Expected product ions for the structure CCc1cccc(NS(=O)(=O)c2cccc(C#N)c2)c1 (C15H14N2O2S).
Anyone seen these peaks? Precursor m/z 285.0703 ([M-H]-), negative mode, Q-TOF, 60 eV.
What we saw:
90.0346 7 C6H4N-
102.0351 12 C7H4N-
105.0585 47 C7H7N-
117.0462 6
118.0308 19
119.0737 6 C8H9N-
120.0821 100 C8H10N-
204.0700 80
219.0920 2
Collision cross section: 165.3
